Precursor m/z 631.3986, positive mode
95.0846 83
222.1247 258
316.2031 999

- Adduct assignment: [2M+H]+
- Empirical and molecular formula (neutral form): C18H25N3O2
- How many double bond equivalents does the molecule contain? 8
- Give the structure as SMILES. CC(=O)Nc1ccc(CCNC(=O)NC(C2CC2)C2CC2)cc1
- Instrument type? Bruker timsTOF Pro 2
- CE: 20 eV
- CCS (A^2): 249.2
